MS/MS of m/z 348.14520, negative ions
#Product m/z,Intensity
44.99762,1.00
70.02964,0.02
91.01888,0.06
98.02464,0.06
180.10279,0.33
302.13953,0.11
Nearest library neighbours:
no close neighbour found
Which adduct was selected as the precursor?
[M+HCOO]-
Possible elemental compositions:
C17H21NO4 (-0.2 ppm), C14H22FNO5 (-4.0 ppm), C10H18F5N5 (-4.1 ppm); 14 CHNOPSFCl formulas within 5 ppm
Composition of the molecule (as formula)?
C17H21NO4
Which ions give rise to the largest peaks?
302.13953 C17H20NO4-; 180.10279 C10H14NO2-; 98.02464 C4H4NO2-; 91.01888 C6H3O-; 44.99762 CHO2-
Contained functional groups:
amide, alcohol, benzene ring
Output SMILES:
CC(O)(CNC(=O)C1CC=CCC1)c1ccc2c(c1)OCO2
MS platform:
Orbitrap ID-X, MSn scans merged into one pseudo-MS2
Which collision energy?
NCE 15/20/40/60 merged
